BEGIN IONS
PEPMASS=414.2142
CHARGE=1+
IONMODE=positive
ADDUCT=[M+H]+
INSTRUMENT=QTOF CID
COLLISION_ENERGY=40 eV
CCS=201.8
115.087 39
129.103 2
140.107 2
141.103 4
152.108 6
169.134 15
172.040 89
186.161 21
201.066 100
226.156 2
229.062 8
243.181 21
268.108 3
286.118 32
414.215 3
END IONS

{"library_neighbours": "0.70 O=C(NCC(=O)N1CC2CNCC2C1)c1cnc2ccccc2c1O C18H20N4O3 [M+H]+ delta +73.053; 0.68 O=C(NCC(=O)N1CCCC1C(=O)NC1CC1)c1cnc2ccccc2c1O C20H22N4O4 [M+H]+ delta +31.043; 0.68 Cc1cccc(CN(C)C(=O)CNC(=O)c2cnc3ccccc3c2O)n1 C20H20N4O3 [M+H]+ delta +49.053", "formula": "C21H27N5O4", "smiles": "NC(=O)C1CCCN(CCCNC(=O)CNC(=O)c2cnc3ccccc3c2O)C1"}
